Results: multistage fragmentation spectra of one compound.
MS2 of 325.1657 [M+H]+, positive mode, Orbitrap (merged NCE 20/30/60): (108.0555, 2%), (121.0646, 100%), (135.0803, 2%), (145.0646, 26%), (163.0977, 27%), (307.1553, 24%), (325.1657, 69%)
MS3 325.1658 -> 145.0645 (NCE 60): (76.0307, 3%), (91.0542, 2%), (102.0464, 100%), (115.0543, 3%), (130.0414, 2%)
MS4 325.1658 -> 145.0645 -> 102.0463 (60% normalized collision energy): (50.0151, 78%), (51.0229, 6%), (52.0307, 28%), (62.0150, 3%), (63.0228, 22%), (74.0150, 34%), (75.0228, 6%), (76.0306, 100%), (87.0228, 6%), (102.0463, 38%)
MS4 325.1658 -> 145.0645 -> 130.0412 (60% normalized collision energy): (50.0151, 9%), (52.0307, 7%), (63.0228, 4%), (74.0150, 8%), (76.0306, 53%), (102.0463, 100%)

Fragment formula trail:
C18H21N4O2+ -(C8H12N4O)-> C10H9O+ -(C2H3O)-> C8H6+
C18H21N4O2+ -(C8H12N4O)-> C10H9O+ -(CH3)-> C9H6O+
Neutral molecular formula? C18H20N4O2. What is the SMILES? COc1ccc(CCC(=O)Nc2cccn3nc(CC)nc23)cc1. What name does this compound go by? N-{2-ETHYL-[1,2,4]TRIAZOLO[1,5-A]PYRIDIN-8-YL}-3-(4-METHOXYPHENYL)PROPANAMIDE.
